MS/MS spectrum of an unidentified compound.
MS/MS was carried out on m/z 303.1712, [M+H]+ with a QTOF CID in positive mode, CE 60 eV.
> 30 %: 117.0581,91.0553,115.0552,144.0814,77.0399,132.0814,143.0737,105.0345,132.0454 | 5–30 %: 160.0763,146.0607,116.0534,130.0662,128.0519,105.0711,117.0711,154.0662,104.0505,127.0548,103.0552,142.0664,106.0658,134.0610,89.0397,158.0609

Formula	C17H22N2O3
Groups	amide; alcohol; aniline nitrogen; benzene ring; morpholine; pyrrolidine
Smiles	O=C(c1ccccc1N1CCOCC1)N1CC(O)C2(CC2)C1
Name	5-[2-(morpholin-4-yl)benzoyl]-5-azaspiro[2.4]heptan-7-ol
